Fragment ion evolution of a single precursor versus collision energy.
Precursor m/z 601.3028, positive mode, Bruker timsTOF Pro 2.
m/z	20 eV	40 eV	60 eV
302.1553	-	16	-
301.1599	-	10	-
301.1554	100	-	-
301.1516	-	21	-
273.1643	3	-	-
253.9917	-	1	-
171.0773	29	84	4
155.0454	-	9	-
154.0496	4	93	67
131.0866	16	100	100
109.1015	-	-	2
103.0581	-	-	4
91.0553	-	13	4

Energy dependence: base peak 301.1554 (C17H21N2O3+) at low CE -> 131.0866 (C10H11+) at high CE.
Adduct	[2M+H]+
Formula	C17H20N2O3
Smiles	C1CC(NC(=O)CCN2C(=O)CCC2=O)(c2ccccc2)C1
